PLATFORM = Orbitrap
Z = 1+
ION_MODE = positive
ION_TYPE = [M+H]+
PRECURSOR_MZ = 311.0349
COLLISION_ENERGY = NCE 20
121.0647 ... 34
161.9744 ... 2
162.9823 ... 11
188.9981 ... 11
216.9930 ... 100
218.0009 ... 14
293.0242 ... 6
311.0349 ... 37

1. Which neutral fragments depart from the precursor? H2O (water) to 293.0242
2. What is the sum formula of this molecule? C14H12Cl2N2O2
3. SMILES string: CC(Oc1ccccc1)C(=O)Nc1ncc(Cl)cc1Cl
